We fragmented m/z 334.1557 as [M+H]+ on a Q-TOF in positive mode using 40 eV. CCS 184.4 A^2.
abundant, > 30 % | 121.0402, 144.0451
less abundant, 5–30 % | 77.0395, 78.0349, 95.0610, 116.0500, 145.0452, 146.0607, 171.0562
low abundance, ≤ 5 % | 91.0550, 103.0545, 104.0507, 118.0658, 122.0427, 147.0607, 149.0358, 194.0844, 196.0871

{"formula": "C20H19N3O2", "smiles": "O=C(c1cc(-c2ccccc2)no1)N(c1ccccn1)C1CCCC1"}
